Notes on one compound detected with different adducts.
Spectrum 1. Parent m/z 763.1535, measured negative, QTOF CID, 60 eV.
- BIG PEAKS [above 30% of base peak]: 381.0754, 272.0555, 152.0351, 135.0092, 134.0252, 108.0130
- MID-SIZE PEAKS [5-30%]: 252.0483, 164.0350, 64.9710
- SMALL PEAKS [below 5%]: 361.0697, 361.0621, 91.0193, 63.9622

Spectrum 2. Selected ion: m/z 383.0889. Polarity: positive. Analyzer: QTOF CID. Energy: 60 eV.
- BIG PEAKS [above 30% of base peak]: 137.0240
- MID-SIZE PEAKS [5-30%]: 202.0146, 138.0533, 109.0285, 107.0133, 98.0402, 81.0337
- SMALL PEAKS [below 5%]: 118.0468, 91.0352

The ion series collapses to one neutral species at 382.0804 from 763.1535 as [2M-H]-, 382.0816 from 383.0889 as [M+H]+.
- Composition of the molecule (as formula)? C14H17F3N2O5S
- Determine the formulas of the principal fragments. from the [M+H]+ precursor, 138.0533 C5H7F3N+; 109.0285 C6H5O2+; 107.0133 C6H3O2+; 81.0337 C5H5O+
- Predicted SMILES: CN(C)S(=O)(=O)C1CN(C(=O)c2c(O)cccc2O)CC1C(F)(F)F
